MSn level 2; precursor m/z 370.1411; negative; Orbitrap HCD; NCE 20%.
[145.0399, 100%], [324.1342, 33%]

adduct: [M+HCOO]-
neutral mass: 325.1426
candidate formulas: C18H19N3O3 (+0.8 ppm), C16H21F2N3S (+1.5 ppm), C10H23N5O5S (+2.8 ppm), C14H23F3NO2P (+3.2 ppm); 20 CHNOPSFCl formulas within 5 ppm
formula: C18H19N3O3
fragments: 324.1342 C18H18N3O3-
neutral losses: CH2O2 (formic acid from the adduct) to 324.1342
groups: amide, lactam, aniline nitrogen, benzene ring
smiles: CCOc1ccc(NC(=O)CC2Nc3ccccc3NC2=O)cc1
